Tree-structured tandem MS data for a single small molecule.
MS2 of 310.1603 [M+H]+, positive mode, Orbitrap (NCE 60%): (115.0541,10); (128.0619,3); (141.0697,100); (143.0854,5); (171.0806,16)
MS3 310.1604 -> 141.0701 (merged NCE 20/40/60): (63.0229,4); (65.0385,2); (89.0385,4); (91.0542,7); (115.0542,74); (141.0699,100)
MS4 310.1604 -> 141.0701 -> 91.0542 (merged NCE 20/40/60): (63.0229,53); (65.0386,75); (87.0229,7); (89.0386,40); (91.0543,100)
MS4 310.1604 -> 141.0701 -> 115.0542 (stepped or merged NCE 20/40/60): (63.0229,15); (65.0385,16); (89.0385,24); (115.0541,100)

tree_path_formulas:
C20H21FNO+ -(C9H12FNO)-> C11H9+ -(C4H2)-> C7H7+
C20H21FNO+ -(C9H12FNO)-> C11H9+ -(C2H2)-> C9H7+
Assigned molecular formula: C20H20FNO. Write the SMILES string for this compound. COc1ccc2ccccc2c1CNCCc1ccccc1F.
